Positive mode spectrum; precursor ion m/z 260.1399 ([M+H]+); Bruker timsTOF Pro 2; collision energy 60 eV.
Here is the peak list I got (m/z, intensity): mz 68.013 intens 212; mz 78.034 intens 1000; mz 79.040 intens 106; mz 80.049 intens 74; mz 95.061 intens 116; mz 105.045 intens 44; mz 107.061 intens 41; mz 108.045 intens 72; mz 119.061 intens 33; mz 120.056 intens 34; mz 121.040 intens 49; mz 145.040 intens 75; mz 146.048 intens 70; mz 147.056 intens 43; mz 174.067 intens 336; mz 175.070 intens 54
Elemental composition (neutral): C14H17N3O2. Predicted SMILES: CC1CN(c2cc(=O)n3ccccc3n2)CC(C)O1.
